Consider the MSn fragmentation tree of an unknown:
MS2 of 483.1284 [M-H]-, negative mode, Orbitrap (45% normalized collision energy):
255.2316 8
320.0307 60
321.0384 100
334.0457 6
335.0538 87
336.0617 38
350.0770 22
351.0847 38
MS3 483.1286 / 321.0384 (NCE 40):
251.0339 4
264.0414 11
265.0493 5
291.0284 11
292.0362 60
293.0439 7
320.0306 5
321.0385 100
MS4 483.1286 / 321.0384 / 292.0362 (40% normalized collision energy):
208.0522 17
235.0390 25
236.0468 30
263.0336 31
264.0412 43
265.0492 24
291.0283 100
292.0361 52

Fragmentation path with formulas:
C25H23O10-, minus C7H14O4 gives C18H9O6-, minus CHO gives C17H8O5-
formula: C25H24O10
smiles: COc1c(-c2ccc(O)cc2)cc(OC)c2c1oc1cc(O)c(OC3OC(CO)C(O)C3O)cc12
